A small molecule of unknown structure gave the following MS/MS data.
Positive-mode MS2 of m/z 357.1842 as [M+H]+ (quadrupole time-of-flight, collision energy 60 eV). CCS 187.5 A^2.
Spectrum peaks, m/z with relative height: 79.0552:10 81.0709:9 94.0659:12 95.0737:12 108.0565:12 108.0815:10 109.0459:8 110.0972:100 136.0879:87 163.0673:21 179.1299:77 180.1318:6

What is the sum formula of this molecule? C18H21FN6O
Canonical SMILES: Cc1cc(-c2noc(CN3CCCC(Cn4cncn4)C3)n2)ccc1F
